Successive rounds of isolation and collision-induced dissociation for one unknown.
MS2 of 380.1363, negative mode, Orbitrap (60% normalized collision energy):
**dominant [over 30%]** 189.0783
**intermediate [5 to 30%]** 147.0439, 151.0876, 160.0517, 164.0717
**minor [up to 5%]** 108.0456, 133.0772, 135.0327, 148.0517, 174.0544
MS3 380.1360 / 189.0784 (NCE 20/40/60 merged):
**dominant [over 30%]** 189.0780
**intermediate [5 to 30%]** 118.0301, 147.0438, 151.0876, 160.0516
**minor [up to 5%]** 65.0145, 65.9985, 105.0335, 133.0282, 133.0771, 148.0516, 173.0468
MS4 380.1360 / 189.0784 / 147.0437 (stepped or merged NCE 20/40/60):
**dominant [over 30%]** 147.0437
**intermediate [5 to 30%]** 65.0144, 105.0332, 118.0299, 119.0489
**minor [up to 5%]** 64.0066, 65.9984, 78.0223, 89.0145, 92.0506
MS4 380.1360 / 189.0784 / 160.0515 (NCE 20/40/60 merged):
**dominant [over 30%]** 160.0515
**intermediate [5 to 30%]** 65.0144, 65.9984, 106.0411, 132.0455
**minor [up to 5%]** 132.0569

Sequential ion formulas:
C19H18N5O4-, minus C10H9NO3 gives C9H9N4O-, minus C2H4N gives C7H5N3O-
C19H18N5O4-, minus C10H9NO3 gives C9H9N4O-, minus CH3N gives C8H6N3O-
adduct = [M-H]-
formula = C19H19N5O4
smiles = CCOC(=O)c1ccc(NC(=O)N2CCc3nc4cc[nH]n4c(=O)c3C2)cc1
